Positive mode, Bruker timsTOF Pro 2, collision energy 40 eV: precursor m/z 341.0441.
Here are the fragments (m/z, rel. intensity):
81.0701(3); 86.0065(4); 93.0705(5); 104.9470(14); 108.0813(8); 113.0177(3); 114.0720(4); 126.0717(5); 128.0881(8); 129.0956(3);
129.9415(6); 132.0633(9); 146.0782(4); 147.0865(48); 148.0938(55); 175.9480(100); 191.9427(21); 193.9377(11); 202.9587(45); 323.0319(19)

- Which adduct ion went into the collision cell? [M+H]+
- Which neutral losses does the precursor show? H2O (water) to 323.0319
- What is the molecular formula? C11H14F2N2O4S2
- Structural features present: carboxylic acid; sulfonamide; piperidine
- Compound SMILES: CC1CN(S(=O)(=O)c2csnc2C(=O)O)CC(C)C1(F)F
